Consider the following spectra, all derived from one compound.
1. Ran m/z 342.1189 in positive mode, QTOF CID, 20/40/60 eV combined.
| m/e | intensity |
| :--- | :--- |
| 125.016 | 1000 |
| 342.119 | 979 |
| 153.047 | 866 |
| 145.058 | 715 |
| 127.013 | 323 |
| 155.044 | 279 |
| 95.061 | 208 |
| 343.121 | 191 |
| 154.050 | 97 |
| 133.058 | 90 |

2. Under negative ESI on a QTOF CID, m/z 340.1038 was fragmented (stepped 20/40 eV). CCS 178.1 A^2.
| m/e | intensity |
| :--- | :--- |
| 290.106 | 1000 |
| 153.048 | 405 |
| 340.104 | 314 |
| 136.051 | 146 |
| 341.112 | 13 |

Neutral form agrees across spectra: 341.1116 from 342.1189 as [M+H]+; 341.1111 from 340.1038 as [M-H]-.
Q: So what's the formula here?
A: C16H18ClF2N3O
Q: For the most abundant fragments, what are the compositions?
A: from the [M+H]+ precursor, 153.047 C9H10Cl+, 145.058 C6H7F2N2+, 133.058 C5H7F2N2+, 95.061 C5H7N2+
Q: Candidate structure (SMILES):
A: CC(C)(C(=O)NCCc1nccn1C(F)F)c1cccc(Cl)c1
